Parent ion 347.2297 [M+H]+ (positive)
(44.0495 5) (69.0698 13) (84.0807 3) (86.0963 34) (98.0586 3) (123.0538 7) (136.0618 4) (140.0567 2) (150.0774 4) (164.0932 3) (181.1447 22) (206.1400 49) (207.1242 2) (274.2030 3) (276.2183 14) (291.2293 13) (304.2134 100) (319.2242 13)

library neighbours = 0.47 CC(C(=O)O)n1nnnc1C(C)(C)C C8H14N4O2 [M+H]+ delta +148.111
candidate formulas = C16H26N8O (-1.5 ppm), C11H26F4N8 (+2.2 ppm), C15H30N4O5 (+2.3 ppm), C18H35ClN2S (+4.3 ppm); 9 CHNOPSFCl formulas within 5 ppm
formula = C16H26N8O
groups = amide
smiles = CCC(C)C(C(=O)Nc1n[nH]c(CCC2CCCC2)n1)n1cnnn1
instrument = Orbitrap ID-X, MSn scans merged into one pseudo-MS2
collision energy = merged NCE 15/20/40/60
